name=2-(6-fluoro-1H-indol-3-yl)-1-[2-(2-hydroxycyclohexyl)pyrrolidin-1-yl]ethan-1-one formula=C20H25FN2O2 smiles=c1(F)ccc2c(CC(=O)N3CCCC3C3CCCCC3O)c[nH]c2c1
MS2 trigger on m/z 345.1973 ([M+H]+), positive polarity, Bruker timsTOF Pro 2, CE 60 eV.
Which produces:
70.0654 (4) C4H8N+
77.0388 (3) C6H5+
79.0547 (3) C6H7+
84.0811 (2) C5H10N+
91.0548 (3) C7H7+
93.0702 (4) C7H9+
101.0391 (7) C8H5+
128.0500 (9)
146.0411 (3) C9H5FN+
148.0563 (100) C9H7FN+
152.1441 (16) C10H18N+
CCS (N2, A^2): 181.6
